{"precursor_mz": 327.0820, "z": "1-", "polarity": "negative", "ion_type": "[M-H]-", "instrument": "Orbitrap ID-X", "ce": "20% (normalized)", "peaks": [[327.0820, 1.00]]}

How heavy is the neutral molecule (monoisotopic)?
328.0893
Predicted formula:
C14H17FN2O4S
